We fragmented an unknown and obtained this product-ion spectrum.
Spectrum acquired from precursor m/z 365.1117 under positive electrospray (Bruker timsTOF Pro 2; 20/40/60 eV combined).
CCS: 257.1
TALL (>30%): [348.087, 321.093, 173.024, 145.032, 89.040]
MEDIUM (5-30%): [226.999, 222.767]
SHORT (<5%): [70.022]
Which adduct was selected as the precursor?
[M+NH4]+
Which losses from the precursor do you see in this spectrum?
H3N (ammonia from the adduct) to 348.087
Composition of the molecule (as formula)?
C18H12F3NO3
Top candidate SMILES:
C(F)(F)(F)CN(C(=O)c1cc2ccccc2c(=O)o1)c1ccccc1
